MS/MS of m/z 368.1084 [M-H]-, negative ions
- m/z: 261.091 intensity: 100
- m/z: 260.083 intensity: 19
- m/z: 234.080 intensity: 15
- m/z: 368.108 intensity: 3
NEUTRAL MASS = 369.1147
FORMULA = C19H19N3O3S
GROUPS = sulfonamide; benzene ring; pyridine
SMILES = CCCOc1ccc(S(=O)(=O)Nc2cccc(-c3cccnc3)n2)cc1
INSTRUMENT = Orbitrap ID-X
COLLISION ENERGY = NCE 45%
